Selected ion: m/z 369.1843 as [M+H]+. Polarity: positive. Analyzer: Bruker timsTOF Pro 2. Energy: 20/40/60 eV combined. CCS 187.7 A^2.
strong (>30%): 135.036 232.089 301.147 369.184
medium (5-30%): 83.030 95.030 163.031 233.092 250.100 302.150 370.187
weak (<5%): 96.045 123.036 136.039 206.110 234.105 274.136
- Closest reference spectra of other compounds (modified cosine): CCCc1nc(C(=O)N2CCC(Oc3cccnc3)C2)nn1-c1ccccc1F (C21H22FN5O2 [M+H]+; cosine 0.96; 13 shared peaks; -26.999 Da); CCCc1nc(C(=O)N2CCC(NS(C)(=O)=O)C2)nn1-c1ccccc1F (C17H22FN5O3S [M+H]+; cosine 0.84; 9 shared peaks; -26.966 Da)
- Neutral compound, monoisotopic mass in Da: 368.1761
- Formula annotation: C19H21FN6O
- Fragment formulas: 301.147 C16H18FN4O+, 250.100 C15H12N3O+, 232.089 C12H11FN3O+, 96.045 C5H6NO+, 95.030 C6H4F+
- What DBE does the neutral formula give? 12
- Give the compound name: 1-(2-fluorophenyl)-5-propyl-3-[3-(1H-pyrazol-1-yl)pyrrolidine-1-carbonyl]-1H-1,2,4-triazole
- Give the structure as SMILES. CCCc1nc(C(=O)N2CCC(n3cccn3)C2)nn1-c1ccccc1F
